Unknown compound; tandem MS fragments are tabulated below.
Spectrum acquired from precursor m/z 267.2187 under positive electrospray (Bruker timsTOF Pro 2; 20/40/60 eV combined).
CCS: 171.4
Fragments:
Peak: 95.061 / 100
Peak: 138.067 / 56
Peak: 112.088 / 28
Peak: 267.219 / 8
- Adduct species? [M+H]+
- What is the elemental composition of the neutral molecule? C14H26N4O
- SMILES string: CCC(CC)(CC)CNC(=O)NCc1nccn1C
